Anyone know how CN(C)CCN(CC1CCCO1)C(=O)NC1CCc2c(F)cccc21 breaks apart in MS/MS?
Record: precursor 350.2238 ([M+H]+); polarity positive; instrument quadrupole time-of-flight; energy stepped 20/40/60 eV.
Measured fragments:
Mass: 173.1659 72.0810 128.1077 171.1138 350.2246 135.0611 305.1668 85.0649 115.0546
int: 100 43 33 22 13 11 9 4 3
CCS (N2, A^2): 186.0
